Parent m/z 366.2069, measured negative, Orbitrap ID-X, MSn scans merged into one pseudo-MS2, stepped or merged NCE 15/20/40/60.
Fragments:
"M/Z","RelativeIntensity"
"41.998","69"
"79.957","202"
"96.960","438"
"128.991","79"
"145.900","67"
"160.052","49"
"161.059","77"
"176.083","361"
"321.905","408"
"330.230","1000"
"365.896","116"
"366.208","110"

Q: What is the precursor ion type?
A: [M+Cl]-
Q: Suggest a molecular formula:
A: C18H29N5O
Q: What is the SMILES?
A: CC(C)(C)c1ncc(NC(=O)N2CCCC(N3CCCC3)C2)cn1
